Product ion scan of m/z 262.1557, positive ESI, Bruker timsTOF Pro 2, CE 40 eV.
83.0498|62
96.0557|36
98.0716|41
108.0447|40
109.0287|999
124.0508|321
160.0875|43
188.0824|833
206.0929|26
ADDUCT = [M+H]+
NEUTRAL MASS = 261.1477
FORMULA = C14H19N3O2
FRAGMENTS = 188.0824 C10H10N3O+; 160.0875 C9H10N3+; 124.0508 C5H6N3O+; 109.0287 C6H5O2+; 83.0498 C5H7O+
SMILES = CCC(C)n1nc(NC(=O)c2ccoc2C)cc1C
NAME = N-[1-(butan-2-yl)-5-methyl-1H-pyrazol-3-yl]-2-methylfuran-3-carboxamide
